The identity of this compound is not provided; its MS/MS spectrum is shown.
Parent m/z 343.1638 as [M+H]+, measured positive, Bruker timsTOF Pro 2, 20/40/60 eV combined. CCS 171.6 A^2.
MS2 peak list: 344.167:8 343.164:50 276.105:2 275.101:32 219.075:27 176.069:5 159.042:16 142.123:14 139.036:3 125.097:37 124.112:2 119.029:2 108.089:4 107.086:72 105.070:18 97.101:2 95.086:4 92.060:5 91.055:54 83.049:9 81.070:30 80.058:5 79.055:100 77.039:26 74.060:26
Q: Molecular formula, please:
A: C17H21F3N2O2
Q: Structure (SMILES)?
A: O=C(NCCc1cc(F)c(F)c(F)c1)NC1CCOC(C2CC2)C1
